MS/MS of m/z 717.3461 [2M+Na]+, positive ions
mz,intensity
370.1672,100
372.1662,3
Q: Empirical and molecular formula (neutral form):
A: C17H25N5OS
Q: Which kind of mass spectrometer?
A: Bruker timsTOF Pro 2
Q: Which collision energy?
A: 20 eV
Q: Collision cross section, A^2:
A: 280.3
